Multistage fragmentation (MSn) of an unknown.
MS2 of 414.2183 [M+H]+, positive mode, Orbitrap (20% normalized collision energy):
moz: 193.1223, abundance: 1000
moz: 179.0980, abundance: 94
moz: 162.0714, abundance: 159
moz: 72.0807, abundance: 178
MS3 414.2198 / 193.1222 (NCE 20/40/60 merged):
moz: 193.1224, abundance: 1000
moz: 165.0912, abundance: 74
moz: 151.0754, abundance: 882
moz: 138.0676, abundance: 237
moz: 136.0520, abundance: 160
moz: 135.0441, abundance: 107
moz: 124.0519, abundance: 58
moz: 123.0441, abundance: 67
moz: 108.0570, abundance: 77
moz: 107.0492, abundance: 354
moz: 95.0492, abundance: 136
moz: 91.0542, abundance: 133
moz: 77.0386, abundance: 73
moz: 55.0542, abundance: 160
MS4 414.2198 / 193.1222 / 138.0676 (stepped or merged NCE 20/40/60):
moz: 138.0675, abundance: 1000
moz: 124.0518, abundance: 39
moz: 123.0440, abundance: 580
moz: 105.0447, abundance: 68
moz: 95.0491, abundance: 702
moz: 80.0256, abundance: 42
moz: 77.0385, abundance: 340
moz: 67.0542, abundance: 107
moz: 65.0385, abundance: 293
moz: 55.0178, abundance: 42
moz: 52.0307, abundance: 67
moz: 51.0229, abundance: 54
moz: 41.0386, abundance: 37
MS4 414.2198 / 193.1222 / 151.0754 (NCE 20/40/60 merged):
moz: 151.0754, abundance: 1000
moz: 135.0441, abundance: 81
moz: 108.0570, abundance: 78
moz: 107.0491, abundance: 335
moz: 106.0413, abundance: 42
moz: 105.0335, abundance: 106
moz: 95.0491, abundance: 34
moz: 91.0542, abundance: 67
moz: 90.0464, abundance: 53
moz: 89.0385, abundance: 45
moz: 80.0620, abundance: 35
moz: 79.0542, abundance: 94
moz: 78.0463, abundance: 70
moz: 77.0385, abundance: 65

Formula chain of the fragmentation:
C23H29FN3O3+, minus C11H12FN3O gives C12H17O2+, minus C4H7 gives C8H10O2+
C23H29FN3O3+, minus C11H12FN3O gives C12H17O2+, minus C3H6 gives C9H11O2+
{"formula": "C23H28FN3O3", "smiles": "COc1ccc(C(NC(=O)NCCc2c[nH]c3ccc(F)cc23)C(C)C)cc1OC", "name": "1-[1-(3,4-dimethoxyphenyl)-2-methylpropyl]-3-[2-(5-fluoro-1H-indol-3-yl)ethyl]urea"}
